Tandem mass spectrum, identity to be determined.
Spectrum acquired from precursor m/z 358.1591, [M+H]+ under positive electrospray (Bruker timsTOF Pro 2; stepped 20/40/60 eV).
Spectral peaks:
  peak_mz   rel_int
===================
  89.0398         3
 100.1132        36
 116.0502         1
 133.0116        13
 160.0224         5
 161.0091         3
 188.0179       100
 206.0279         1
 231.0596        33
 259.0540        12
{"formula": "C19H23N3O2S", "smiles": "CC(NC(=O)c1ncsc1-c1ccccc1)C(=O)N1CCCCC1C"}
